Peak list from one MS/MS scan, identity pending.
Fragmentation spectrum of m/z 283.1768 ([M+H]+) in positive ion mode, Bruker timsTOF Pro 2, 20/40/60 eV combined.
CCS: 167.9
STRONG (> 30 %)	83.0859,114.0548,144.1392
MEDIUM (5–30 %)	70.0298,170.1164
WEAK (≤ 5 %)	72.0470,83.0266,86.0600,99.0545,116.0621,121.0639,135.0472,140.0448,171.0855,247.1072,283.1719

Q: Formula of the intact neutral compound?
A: C13H22N4O3
Q: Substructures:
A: urea, morpholine
Q: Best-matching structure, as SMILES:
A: Cc1noc(CNC(=O)N2CCOCC2CC(C)C)n1
